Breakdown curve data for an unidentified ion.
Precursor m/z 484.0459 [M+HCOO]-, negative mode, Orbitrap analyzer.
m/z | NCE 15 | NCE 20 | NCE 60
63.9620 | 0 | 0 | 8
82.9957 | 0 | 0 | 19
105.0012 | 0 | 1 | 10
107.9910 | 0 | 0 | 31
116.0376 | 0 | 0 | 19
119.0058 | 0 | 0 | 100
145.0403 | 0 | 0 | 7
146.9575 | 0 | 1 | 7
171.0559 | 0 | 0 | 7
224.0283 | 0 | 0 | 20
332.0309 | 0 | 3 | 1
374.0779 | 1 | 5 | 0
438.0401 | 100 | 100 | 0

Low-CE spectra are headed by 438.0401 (C18H14F2N3O4S2-); high-CE spectra are headed by 119.0058 (C3HF2N2O-).
1. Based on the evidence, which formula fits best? C18H15F2N3O4S2
2. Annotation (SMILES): CC1CC(NC(=O)c2ccc(-c3noc(C(F)F)n3)cc2)c2ccsc2S1(=O)=O
